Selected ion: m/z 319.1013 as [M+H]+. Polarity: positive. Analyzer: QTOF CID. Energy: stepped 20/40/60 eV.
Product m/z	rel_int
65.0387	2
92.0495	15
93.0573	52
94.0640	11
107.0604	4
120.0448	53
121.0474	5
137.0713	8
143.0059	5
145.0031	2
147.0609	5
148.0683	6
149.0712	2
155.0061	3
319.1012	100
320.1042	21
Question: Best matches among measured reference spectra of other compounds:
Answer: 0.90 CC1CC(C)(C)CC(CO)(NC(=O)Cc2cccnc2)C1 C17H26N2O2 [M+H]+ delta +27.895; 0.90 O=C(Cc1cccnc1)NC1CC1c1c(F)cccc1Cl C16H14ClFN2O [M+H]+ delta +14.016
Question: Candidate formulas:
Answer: C14H19FO5S (+0.9 ppm), C13H17F2N2O3P (-1.5 ppm), C17H16ClFN2O (+1.6 ppm), C7H17ClF2N8S (-4.2 ppm), C17H18O4S (+4.5 ppm); 65 CHNOPSFCl formulas within 10 ppm
Question: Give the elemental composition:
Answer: C17H16ClFN2O
Question: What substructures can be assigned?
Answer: amide; benzene ring; pyridine; aryl fluoride; aryl chloride
Question: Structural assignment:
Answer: c1(Cl)cc(F)ccc1C1(CNC(=O)Cc2cccnc2)CC1
